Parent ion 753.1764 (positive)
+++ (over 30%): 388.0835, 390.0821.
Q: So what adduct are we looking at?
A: [2M+Na]+
Q: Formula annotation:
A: C20H16ClN3O2
Q: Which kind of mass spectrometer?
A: Bruker timsTOF Pro 2
Q: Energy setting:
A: 60 eV
Q: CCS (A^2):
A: 261.1
